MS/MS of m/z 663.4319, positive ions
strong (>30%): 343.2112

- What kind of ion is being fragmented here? [2M+Na]+
- Composition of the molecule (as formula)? C17H28N4O2
- MS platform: Bruker timsTOF Pro 2
- Collision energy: 60 eV
- CCS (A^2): 268.7
